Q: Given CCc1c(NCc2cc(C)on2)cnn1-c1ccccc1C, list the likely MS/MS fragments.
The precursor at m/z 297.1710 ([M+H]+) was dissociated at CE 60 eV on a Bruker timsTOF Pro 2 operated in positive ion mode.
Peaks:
91.055 -> I=100 = C7H7+; 118.066 -> I=37; 117.058 -> I=25; 130.066 -> I=20; 144.081 -> I=14; 159.092 -> I=13 = C10H11N2+; 169.077 -> I=12 = C11H9N2+; 146.097 -> I=12; 157.078 -> I=12 = C10H9N2+; 183.092 -> I=12 = C12H11N2+
145.077 -> I=11; 143.074 -> I=10
